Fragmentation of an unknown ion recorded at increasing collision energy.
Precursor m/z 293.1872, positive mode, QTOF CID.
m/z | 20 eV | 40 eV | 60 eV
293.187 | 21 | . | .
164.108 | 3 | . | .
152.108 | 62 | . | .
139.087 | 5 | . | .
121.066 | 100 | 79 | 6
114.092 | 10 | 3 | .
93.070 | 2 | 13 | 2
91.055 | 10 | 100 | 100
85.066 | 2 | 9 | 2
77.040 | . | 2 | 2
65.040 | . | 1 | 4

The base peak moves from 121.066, C8H9O+, at the lowest energy to 91.055, C7H7+, at the highest.
adduct: [M+H]+
fragments: 152.108 C9H14NO+, 121.066 C8H9O+, 93.070 C7H9+, 91.055 C7H7+
formula: C16H24N2O3
smiles: COc1ccccc1CN(C)C(=O)C1(OC)CCNCC1
